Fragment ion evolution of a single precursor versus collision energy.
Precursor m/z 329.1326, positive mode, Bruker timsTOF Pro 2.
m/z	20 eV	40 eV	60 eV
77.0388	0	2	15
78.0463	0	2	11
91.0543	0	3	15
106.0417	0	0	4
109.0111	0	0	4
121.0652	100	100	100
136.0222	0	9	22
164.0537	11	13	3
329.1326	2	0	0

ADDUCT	[M+H]+
FRAGMENTS	164.0537 C9H10NS+, 136.0222 C7H6NS+, 121.0652 C8H9O+, 91.0543 C7H7+, 78.0463 C6H6+, 77.0388 C6H5+
FORMULA	C18H20N2O2S
SMILES	COc1ccc(CNC(=O)CN2CCSc3ccccc32)cc1
